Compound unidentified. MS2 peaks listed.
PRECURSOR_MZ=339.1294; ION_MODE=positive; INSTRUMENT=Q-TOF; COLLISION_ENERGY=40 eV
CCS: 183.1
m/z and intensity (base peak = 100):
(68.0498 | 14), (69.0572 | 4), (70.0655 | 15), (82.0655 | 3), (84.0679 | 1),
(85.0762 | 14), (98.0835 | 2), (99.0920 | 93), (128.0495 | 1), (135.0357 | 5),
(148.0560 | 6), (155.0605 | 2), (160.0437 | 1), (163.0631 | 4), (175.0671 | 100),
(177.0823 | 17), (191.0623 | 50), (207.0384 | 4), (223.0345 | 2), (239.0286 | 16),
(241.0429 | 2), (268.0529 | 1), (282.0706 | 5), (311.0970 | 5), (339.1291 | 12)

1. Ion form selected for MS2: [M+H]+
2. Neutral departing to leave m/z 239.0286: C5H12N2
3. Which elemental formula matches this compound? C15H19FN4O2S
4. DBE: 8
5. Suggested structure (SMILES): Cc1cnn(-c2ccc(S(=O)(=O)N3CCCNCC3)cc2F)c1
